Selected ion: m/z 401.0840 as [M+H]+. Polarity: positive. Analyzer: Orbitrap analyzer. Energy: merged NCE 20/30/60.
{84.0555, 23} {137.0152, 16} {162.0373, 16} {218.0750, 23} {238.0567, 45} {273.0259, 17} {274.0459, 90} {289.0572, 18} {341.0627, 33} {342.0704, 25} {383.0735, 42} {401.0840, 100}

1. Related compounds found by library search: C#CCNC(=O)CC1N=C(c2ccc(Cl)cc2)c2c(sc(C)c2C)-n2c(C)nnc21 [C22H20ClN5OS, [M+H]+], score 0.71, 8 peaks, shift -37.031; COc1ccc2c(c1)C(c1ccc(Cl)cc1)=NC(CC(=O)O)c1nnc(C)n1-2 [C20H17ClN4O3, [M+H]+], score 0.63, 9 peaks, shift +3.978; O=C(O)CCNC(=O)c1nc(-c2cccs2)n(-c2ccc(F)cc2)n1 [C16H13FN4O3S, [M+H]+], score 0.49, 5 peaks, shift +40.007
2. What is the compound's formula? C19H17ClN4O2S
3. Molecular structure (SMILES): Cc1sc2c(c1C)C(c1ccc(Cl)cc1)=NC(CC(=O)O)c1nnc(C)n1-2
